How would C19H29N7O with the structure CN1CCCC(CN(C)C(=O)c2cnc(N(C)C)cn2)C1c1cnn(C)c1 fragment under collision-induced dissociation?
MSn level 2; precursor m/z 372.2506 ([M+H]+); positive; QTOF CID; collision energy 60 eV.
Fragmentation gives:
#1 m/z 95.061 (I=1.00)
#2 m/z 150.067 (I=0.31)
#3 m/z 122.072 (I=0.21)
#4 m/z 80.038 (I=0.17)
#5 m/z 135.092 (I=0.13)
#6 m/z 108.081 (I=0.06)
#7 m/z 120.069 (I=0.05)
#8 m/z 94.066 (I=0.05)
#9 m/z 119.061 (I=0.05)
#10 m/z 107.073 (I=0.03)
#11 m/z 110.097 (I=0.03)
#12 m/z 106.066 (I=0.02)
